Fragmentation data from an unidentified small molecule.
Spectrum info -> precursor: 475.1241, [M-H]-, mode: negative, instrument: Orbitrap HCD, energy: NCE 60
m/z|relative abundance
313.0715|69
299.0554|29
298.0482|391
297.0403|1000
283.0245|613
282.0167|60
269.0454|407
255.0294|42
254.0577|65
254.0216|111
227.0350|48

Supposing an [M-H]- ion, M works out to 475.1241 + 1.0073 = 476.1314 Da.
199 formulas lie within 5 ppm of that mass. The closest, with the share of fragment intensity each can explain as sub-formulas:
C21H20N10S2 0.0 ppm, 91%
C23H23F2N2O5P +0.2 ppm, 100%
C23H23F3N4S2 -0.5 ppm, 98%
C23H24O11 -1.0 ppm, 100%
Rather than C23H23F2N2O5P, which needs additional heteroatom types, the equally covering C23H24O11 is selected (-1.0 ppm, RDBE 12).
Formulas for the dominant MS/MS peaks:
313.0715 C17H13O6-, loss of an anhydrohexose (C6H10O5)
298.0482 C16H10O6-, loss of C7H13O5
297.0403 C16H9O6-, loss of C7H14O5
269.0454 C15H9O5-, loss of C8H14O6
254.0577 C15H10O4-, loss of C8H13O7
Hit: linaroside, C23H24O11, COc1ccc(-c2cc(=O)c3c(O)c(OC)c(OC4OC(CO)C(O)C(O)C4O)cc3o2)cc1
To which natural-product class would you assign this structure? Shikimates and Phenylpropanoids; Flavonoids
Source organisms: Linaria sessilis, Linaria kokanica, Lantana camara, among others
